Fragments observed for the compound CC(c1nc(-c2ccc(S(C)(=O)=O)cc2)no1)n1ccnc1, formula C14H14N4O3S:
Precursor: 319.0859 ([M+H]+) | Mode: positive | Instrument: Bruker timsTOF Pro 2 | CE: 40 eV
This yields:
large (30-100%): 144.0686 [C9H8N2+],223.0545 [C10H11N2O2S+] | medium (5-30%): 95.0609 [C5H7N2+],223.0179 [C9H7N2O3S+],240.1015 [C13H12N4O+] | small (0-5%): 69.0448 [C3H5N2+],117.0577,160.0638,183.0170,319.0871 [C14H15N4O3S+]
